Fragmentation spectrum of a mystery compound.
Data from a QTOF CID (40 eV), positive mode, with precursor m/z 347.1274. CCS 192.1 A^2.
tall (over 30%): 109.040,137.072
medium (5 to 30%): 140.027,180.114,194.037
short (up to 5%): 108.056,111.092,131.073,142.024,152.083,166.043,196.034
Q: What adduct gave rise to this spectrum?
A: [M+H]+
Q: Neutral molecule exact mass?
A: 346.1197
Q: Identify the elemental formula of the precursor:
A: C17H20ClN4O2+
Q: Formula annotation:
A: C17H19ClN4O2
Q: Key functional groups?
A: amide, lactam, benzene ring, pyrazole, aryl chloride
Q: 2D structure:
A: CCn1nc(C)cc1C(=O)NC1CCN(c2cccc(Cl)c2)C1=O
